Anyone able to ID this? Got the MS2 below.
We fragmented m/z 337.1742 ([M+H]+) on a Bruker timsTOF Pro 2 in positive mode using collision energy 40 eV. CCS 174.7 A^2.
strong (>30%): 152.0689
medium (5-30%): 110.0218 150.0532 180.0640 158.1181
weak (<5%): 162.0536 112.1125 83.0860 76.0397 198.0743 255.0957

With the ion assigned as [M+H]+, the free molecule has mass 337.1742 - 1.0073 = 336.1669.
formula_candidates=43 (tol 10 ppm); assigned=C15H23F3N2O3; error=+2.5 ppm; rdbe=4
Fragment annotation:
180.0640 C7H9F3NO+, loss of C8H15NO2
158.1181 C8H16NO2+, loss of C7H8F3NO
152.0689 C6H9F3N+, loss of C9H15NO3
150.0532 C6H7F3N+, loss of C9H17NO3
110.0218 C3H3F3N+, loss of C12H21NO3
Suggested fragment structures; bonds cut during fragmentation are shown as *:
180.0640 *C(=O)C1CCN(CC(F)(F)F)C1
158.1181 *N(CC(=O)O)C1CCCCC1
152.0689 *C1CCN(CC(F)(F)F)C1
150.0532 *C1CCN(CC(F)(F)F)C1
Pretty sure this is 2-{N-cyclohexyl-1-[1-(2,2,2-trifluoroethyl)pyrrolidin-3-yl]formamido}acetic acid, C15H23F3N2O3, SMILES O=C(O)CN(C(=O)C1CCN(CC(F)(F)F)C1)C1CCCCC1.
